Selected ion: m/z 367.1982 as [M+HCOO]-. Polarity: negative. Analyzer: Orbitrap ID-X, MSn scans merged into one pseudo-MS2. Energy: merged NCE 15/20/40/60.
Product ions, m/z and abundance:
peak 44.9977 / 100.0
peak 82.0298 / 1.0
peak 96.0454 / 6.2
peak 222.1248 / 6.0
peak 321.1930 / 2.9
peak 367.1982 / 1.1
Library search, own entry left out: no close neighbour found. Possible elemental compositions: C16H26N4O3 (-1.5 ppm), C10H27N8O2P (+1.7 ppm), C9H26N10OS (-3.7 ppm); 9 CHNOPSFCl formulas within 5 ppm. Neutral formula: C16H26N4O3. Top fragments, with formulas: 222.1248 C11H16N3O2-, 96.0454 C5H6NO-. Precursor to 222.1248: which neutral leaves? C6H11NO3. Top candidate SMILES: Cc1cc(CC(=O)NC2CCN(C(=O)NC(C)(C)C)CC2)no1.
